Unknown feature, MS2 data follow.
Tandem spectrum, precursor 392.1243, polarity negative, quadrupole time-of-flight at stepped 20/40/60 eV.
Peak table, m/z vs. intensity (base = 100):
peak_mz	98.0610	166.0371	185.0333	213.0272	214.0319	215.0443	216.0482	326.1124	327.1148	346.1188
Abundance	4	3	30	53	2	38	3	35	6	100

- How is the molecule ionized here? [M+HCOO]-
- Based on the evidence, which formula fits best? C15H17F4N3O2
- Tentative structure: NC(=O)C1CCCN(C(=O)CNc2cc(C(F)(F)F)ccc2F)C1
- Structure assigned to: 1-(2-{[2-fluoro-5-(trifluoromethyl)phenyl]amino}acetyl)piperidine-3-carboxamide
